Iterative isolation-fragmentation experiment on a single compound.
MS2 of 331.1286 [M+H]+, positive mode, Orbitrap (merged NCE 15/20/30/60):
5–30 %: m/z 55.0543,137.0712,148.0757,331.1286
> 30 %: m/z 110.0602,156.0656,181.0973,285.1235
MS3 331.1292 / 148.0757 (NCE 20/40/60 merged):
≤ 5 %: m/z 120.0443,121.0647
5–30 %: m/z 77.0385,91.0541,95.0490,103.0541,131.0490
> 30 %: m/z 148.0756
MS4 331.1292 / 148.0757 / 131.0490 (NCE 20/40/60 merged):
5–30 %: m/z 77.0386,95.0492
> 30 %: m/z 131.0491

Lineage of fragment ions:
C17H19N2O5+, minus C8H9NO4 gives C9H10NO+, minus H3N gives C9H7O+
{"formula": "C17H18N2O5", "smiles": "c1oc(CCC)nc1C(=O)N1CCOc2ccccc2C1C(=O)O"}
